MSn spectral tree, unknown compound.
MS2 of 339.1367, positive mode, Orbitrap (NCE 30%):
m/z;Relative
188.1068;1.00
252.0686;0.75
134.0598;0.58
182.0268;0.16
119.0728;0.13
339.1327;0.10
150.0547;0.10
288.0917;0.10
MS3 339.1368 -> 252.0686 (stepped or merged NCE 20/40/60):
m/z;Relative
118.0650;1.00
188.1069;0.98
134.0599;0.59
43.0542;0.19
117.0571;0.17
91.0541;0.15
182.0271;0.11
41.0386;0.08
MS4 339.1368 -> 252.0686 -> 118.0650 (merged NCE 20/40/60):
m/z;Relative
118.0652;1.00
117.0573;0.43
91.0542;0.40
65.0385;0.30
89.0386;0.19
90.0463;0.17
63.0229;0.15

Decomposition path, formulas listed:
C16H23N2O4S+ -(C4H9NO)-> C12H14NO3S+ -(C4H6O3S)-> C8H8N+
Adduct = [M+H]+
Formula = C16H22N2O4S
Smiles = CC(C)C(=O)N1CCc2cc(S(=O)(=O)N3CCOCC3)ccc21
